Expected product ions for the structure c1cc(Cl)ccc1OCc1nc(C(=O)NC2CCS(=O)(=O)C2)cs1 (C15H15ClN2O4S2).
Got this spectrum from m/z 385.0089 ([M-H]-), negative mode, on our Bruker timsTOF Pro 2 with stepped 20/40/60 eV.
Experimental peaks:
63.9634:11[O2S-] 78.9865:13[CH3O2S-] 96.0460:9[C5H6NO-] 126.9962:72[C6H4ClO-] 140.0050:19[C5H4N2OS-] 223.9945:11[C10H7ClNOS-] 258.0133:5 266.9998:45[C11H8ClN2O2S-] 309.0103:4 385.0090:100[C15H14ClN2O4S2-]
CCS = 194.9
